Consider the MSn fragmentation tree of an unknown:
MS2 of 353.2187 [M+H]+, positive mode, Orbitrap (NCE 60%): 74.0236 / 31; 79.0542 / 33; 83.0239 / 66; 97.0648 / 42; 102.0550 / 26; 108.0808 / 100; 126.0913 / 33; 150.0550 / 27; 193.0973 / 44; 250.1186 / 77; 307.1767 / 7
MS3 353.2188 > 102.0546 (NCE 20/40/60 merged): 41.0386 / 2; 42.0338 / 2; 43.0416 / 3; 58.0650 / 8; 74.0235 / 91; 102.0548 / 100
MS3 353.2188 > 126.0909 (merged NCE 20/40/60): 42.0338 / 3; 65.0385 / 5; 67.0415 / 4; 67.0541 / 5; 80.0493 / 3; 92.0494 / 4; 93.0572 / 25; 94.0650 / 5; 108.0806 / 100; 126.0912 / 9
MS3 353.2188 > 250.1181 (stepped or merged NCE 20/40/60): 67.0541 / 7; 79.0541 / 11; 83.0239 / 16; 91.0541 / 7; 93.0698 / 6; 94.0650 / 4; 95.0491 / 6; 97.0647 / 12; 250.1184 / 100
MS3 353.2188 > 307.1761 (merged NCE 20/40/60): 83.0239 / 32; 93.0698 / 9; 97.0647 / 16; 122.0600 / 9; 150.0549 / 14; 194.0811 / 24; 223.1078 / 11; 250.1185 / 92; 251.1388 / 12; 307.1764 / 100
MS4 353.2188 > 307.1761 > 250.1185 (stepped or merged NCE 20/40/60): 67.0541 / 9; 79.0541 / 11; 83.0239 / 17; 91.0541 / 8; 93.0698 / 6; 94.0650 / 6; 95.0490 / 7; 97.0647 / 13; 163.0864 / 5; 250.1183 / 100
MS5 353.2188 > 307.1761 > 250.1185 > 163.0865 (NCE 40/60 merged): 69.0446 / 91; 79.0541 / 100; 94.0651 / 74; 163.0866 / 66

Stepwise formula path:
C17H29N4O4+ -(C13H21N3O2)-> C4H8NO2+
C17H29N4O4+ -(C10H17N3O3)-> C7H12NO+
C17H29N4O4+ -(C5H13NO)-> C12H16N3O3+
C17H29N4O4+ -(C2H6O)-> C15H23N4O3+ -(C3H7N)-> C12H16N3O3+ -(C3H5NO2)-> C9H11N2O+
Candidate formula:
C17H28N4O4
Chemotaxonomic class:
Organoheterocyclic compounds / Pyrrolidines
Inferred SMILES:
CCOCCCNC(=O)N1CC(c2nc(C)no2)C2(CCOCC2)C1
